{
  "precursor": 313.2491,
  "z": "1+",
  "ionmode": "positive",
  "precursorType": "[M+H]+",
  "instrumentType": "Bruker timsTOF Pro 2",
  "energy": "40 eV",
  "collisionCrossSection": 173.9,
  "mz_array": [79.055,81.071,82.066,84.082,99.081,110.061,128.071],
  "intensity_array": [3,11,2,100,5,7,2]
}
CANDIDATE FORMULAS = C17H32N2O3 (+1.7 ppm), C17H32F4 (-7.0 ppm), C12H30F2N6O (-9.9 ppm); 6 CHNOPSFCl formulas within 10 ppm
FORMULA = C17H32N2O3
FRAGMENTS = 110.061 C6H8NO+; 99.081 C6H11O+; 84.082 C5H10N+; 81.071 C6H9+
SMILES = CCC(CC)NC(=O)N1CCC(OCC2CCCCO2)CC1
NAME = 4-[(oxan-2-yl)methoxy]-N-(pentan-3-yl)piperidine-1-carboxamide
